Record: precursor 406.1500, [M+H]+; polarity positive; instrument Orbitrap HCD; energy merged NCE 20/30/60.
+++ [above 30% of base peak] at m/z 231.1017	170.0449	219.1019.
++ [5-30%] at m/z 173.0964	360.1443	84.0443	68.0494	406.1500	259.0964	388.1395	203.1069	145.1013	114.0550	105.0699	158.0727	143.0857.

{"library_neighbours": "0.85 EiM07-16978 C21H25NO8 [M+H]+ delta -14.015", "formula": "C20H23NO8", "precursor_ion": "C20H24NO8+", "fragments": "360.1443 C19H22NO6+, 259.0964 C15H15O4+, 231.1017 C14H15O3+, 219.1019 C13H15O3+, 173.0964 C12H13O+, 170.0449 C7H8NO4+, 84.0443 C4H6NO+, 68.0494 C4H6N+", "neutral_losses": "CH2O2 (formic acid (or H2O + CO)) to 360.1443", "name": "EiM07-16914", "smiles": "CCCc1cc(=O)oc2c(C)c(OCC(=O)NC(CCC(=O)O)C(=O)O)ccc12"}
